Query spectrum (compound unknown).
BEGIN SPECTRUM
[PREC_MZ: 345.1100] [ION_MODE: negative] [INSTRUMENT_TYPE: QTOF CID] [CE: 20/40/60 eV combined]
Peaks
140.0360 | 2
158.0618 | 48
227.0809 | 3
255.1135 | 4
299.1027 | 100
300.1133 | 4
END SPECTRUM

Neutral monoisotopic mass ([M+HCOO]-): 345.1100 - 44.9982 = 300.1118 Da
Against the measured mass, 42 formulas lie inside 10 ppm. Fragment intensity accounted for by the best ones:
C13H17FN2O5 -1.2 ppm, 100%
C16H16N2O4 +2.6 ppm, 100%
C11H17ClN6O2 +5.5 ppm, 100%
Equal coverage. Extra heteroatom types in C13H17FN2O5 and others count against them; C16H16N2O4 stands (+2.6 ppm, RDBE 10).
Product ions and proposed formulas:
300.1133 C16H16N2O4-, loss of CHO2
299.1027 C16H15N2O4-, loss of formic acid from the adduct (CH2O2)
255.1135 C15H15N2O2-, loss of C2H2O4
158.0618 C10H8NO-, loss of C7H9NO5
Structural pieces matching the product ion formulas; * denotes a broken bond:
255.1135 *C1CC(NC(=O)c2[nH]c(=O)c3ccccc3c2C)C1
158.0618 *c1[nH]c(=O)c2ccccc2c1C
Identified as (1r,3r)-3-(4-methyl-1-oxo-1,2-dihydroisoquinoline-3-amido)cyclobutane-1-carboxylic acid (C16H16N2O4); SMILES: Cc1c(C(=O)NC2CC(C(=O)O)C2)[nH]c(=O)c2ccccc12
